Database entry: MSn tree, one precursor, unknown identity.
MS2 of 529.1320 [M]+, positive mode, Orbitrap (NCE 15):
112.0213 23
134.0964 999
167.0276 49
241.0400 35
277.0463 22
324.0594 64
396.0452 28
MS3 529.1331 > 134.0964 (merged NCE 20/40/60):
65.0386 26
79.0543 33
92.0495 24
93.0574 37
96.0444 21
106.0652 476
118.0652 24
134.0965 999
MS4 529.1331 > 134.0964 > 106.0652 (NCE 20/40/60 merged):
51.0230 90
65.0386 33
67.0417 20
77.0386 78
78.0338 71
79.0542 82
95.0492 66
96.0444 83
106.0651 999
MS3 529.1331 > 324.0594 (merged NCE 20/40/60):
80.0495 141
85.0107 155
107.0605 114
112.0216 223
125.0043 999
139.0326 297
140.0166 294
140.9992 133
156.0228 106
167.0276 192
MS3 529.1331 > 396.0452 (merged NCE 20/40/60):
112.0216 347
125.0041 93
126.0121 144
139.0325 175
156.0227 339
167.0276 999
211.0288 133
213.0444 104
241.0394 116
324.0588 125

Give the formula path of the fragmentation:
C23H25N6O5S2+ -(C14H13N5O5S2)-> C9H12N+ -(C2H4)-> C7H8N+
1. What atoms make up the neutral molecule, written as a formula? C23H25N6O5S2+
2. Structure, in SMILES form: CON=C(C(=O)NC1C(=O)N2C(C(=O)O)=C(C[n+]3cccc4c3CCCC4)CSC12)c1csc(N)n1
3. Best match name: Cefquinome
